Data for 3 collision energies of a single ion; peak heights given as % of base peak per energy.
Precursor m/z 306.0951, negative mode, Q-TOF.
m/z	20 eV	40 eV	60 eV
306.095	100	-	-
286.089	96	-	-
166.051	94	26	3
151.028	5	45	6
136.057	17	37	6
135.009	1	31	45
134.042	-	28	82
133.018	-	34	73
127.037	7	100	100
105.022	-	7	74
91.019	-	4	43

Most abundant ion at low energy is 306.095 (C16H14F2NO3-); at high energy it is 127.037 (C7H5F2-).
Which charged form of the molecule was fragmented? [M-H]-
List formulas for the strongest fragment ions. 286.089 C16H13FNO3-, 166.051 C8H8NO3-, 151.028 C7H5NO3-, 135.009 C7H3O3-, 134.042 C8H5FN-, 127.037 C7H5F2-, 105.022 C6H3NO-, 91.019 C6H3O-
What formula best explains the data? C16H15F2NO3
In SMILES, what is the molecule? COc1ccc(C(=O)NCCc2c(F)cccc2F)c(O)c1
Substance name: N-[2-(2,6-difluorophenyl)ethyl]-2-hydroxy-4-methoxybenzamide
